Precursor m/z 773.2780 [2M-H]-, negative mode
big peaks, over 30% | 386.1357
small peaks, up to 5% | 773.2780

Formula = C19H21N3O6
Fragments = 386.1357 C19H20N3O6-
Instrument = Bruker timsTOF Pro 2
Collision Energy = 20 eV
Ccs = 257.5
